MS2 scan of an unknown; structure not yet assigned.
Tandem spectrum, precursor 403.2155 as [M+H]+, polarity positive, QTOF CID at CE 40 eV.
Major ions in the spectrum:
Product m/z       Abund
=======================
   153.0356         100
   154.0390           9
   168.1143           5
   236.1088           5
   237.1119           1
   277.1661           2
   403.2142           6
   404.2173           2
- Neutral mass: 402.2067
- Precursor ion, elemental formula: C21H28FN4O3+
- Write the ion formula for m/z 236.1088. C13H15FNO2+
- Give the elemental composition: C21H27FN4O3
- Structural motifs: amide; methoxy; aniline nitrogen; benzene ring; piperidine; aryl fluoride
- Best-matching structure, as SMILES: c1(OC)ccc(C(=O)N2CCCC(n3ncc(N(C)C(C)C)cc3=O)C2)c(F)c1
- Which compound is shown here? 2-[1-(2-fluoro-4-methoxybenzoyl)piperidin-3-yl]-5-[methyl(propan-2-yl)amino]-2,3-dihydropyridazin-3-one
